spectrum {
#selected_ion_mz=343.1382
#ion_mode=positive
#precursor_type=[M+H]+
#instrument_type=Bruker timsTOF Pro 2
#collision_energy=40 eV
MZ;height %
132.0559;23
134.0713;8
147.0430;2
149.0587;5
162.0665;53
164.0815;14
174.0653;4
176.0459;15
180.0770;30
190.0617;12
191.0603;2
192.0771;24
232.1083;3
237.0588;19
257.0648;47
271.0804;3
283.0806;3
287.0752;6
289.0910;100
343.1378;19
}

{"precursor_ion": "C15H18F3N4O2+", "fragments": "289.0910 C11H12F3N4O2+, 257.0648 C10H8F3N4O+, 192.0771 C9H10N3O2+, 190.0617 C9H8N3O2+, 176.0459 C8H6N3O2+, 164.0815 C8H10N3O+, 162.0665 C8H8N3O+, 132.0559 C7H6N3+", "formula": "C15H17F3N4O2", "smiles": "c12ncc(C(=O)N(CC3CC3)CC(F)(F)F)c(OC)c1cnn2C"}
